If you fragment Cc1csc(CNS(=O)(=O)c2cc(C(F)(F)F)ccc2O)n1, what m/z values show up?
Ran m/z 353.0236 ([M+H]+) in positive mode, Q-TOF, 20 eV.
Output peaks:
112.022|71 C5H6NS+
129.049|80 C5H9N2S+
333.018|8 C12H11F2N2O3S2+
353.024|100 C12H12F3N2O3S2+
Ion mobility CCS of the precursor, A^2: 174.3
